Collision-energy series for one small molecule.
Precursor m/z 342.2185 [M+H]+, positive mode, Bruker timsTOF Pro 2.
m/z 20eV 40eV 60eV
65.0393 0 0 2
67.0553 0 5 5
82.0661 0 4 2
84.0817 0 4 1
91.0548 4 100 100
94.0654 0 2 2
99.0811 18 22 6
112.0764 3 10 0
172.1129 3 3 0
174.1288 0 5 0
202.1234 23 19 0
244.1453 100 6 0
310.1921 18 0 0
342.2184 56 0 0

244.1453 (C14H18N3O+) is most intense at low collision energy but is overtaken by 91.0548 (C7H7+) at high collision energy.
Annotated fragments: 310.1921 C19H24N3O+, 244.1453 C14H18N3O+, 99.0811 C6H11O+, 91.0548 C7H7+
What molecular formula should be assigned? C20H27N3O2
2D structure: COC1(c2noc(C3CCN(Cc4ccccc4)CC3)n2)CCCC1
Substance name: 1-benzyl-4-[3-(1-methoxycyclopentyl)-1,2,4-oxadiazol-5-yl]piperidine
